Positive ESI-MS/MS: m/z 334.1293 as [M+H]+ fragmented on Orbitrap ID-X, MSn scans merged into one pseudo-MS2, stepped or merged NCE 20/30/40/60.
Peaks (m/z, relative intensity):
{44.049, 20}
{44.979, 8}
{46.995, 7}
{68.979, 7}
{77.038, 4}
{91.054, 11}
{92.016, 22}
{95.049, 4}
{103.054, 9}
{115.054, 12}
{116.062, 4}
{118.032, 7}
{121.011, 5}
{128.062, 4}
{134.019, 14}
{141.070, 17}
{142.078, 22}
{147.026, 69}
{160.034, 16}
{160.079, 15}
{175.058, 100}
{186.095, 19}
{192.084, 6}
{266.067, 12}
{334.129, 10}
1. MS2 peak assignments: 186.095 C9H16NOS+; 175.058 C11H11S+; 160.079 C7H14NOS+; 160.034 C10H8S+; 147.026 C9H7S+; 134.019 C8H6S+; 92.016 C2H6NOS+; 44.049 C2H6N+
2. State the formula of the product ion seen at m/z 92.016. C2H6NOS+
3. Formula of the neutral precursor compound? C18H23NOS2
4. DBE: 8
5. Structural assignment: N(C(=O)CSC1CCCC1)C(C)Cc1csc2ccccc12
